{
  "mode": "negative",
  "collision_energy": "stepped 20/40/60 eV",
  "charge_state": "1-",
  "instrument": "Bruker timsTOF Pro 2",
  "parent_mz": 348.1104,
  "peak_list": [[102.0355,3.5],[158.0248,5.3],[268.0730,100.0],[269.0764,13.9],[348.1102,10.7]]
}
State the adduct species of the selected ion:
[M-H]-
Molecular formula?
C18H15N5O3
Report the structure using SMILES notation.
O=C(NCc1ncc[nH]1)c1cc(-c2ccco2)nc2onc(C3CC3)c12
